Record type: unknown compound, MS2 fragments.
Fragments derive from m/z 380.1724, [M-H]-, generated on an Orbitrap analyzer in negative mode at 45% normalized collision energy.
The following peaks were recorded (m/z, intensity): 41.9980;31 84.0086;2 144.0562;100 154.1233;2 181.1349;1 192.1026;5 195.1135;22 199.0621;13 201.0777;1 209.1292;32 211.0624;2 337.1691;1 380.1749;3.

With [M-H]- as the ion type, we get M = 380.1724 + 1.0073 = 381.1797.
29 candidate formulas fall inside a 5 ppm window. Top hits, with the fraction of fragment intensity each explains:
C12H27N7O5S +0.6 ppm, 99%
C20H23N5O3 -1.1 ppm, 99%
C14H24N9O2P +1.6 ppm, 99%
C17H24FN5O4 -4.1 ppm, 99%
Tie-break: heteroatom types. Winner C20H23N5O3 (-1.1 ppm, RDBE 12); runner-up C12H27N7O5S needs more element kinds.
Assigned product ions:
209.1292 C11H17N2O2-, loss of C9H5N3O
199.0621 C10H7N4O-, loss of C10H15NO2
195.1135 C10H15N2O2-, loss of C10H7N3O
192.1026 C11H14NO2-, loss of C9H8N4O
144.0562 C8H6N3-, loss of C12H16N2O3
41.9980 CNO-, loss of C19H22N4O2; cyanate
Cleaved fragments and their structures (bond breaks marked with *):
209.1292 *CN1C(=O)NC2(CC(C)CC(C)C2)C1=O
199.0621 *N(*)CC(=O)Nc1ccc2nccnc2c1
195.1135 *N1C(=O)NC2(CC(C)CC(C)C2)C1=O
144.0562 *Nc1ccc2nccnc2c1
Formula C20H23N5O3 - structure CC1CC(C)CC2(C1)NC(=O)N(CC(=O)Nc1ccc3nccnc3c1)C2=O.
